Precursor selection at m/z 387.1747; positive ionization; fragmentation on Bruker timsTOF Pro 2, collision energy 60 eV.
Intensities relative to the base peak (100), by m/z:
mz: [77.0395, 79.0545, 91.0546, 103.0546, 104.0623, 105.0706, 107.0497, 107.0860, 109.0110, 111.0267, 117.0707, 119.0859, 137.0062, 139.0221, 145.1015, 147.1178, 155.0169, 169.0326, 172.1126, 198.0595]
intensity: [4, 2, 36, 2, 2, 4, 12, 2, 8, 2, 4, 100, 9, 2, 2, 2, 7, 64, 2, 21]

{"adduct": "[M+H]+", "neutral_mass": "386.1664", "precursor_ion": "C21H27N2O3S+", "fragments": "169.0326 C8H9O2S+, 119.0859 C9H11+, 91.0546 C7H7+", "diagnostic_ions": "91.0546 = benzyl/tropylium, 77.0395 = phenyl", "formula": "C21H26N2O3S", "rdbe": "10", "groups": "urea, benzene ring", "smiles": "Cc1ccc(CC(C)NC(=O)N2CCS(=O)(=O)c3ccccc3C2)c(C)c1"}
